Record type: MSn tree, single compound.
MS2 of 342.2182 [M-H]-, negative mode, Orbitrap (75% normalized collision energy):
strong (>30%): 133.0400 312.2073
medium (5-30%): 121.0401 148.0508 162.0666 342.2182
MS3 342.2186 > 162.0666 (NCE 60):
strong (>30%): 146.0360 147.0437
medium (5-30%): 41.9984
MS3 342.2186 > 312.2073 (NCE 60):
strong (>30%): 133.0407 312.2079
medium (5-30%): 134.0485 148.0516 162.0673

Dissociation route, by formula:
C20H28N3O2- -(C12H20O)-> C8H8N3O-
C20H28N3O2- -(CH2O)-> C19H26N3O-
formula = C20H29N3O2
smiles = C1C2CC3CC(C2)CC1(CN(C)C(=O)c1cn[nH]c1C1CCOC1)C3
